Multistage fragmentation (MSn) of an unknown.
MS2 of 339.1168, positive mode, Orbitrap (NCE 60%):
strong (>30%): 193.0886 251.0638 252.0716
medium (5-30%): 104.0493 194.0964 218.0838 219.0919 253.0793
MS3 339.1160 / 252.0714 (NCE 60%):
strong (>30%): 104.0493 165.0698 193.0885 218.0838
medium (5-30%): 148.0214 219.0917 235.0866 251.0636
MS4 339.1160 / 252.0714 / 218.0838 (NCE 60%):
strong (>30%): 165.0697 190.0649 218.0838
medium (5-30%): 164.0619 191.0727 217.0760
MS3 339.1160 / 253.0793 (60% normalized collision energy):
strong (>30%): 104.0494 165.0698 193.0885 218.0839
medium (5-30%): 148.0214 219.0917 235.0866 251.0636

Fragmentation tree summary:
C19H19N2O2S+, minus C4H7O2 gives C15H12N2S+, minus H2S gives C15H10N2+
C19H19N2O2S+, minus C4H6O2 gives C15H13N2S+
Adduct	[M+H]+
Formula	C19H18N2O2S
Smiles	CCC(Sc1nc(-c2ccccc2)c(-c2ccccc2)[nH]1)C(=O)O
